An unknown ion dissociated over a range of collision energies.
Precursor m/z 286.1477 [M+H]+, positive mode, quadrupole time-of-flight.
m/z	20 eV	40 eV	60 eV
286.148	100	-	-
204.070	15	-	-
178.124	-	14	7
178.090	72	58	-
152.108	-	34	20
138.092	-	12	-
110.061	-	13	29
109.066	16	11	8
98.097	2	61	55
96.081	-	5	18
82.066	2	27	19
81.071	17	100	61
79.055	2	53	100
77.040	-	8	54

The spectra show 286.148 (C14H24NO3S+) as the strongest signal at low energy, with 79.055 (C6H7+) taking its place at high energy.
- From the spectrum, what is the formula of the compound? C14H23NO3S
- Enter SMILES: CS(=O)(=O)CC1CCN(C(=O)C2CC2C2CC2)CC1
